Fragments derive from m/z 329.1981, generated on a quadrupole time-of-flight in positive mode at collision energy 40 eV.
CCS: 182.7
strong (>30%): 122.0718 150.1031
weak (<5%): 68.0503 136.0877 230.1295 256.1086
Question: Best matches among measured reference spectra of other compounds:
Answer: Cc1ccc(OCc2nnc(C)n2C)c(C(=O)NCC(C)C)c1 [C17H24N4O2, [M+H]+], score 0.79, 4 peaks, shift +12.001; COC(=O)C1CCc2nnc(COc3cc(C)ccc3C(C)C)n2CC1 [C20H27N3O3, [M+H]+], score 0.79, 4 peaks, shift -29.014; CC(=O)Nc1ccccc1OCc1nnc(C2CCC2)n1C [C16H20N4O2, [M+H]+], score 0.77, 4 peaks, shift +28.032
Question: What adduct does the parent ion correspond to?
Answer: [M+H]+
Question: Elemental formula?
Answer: C18H24N4O2
Question: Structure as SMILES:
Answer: C1CCC1c1nnc(COc2c(C)cccc2C(=O)NCC)n1C
Question: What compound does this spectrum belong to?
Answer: 2-[(5-cyclobutyl-4-methyl-4H-1,2,4-triazol-3-yl)methoxy]-N-ethyl-3-methylbenzamide
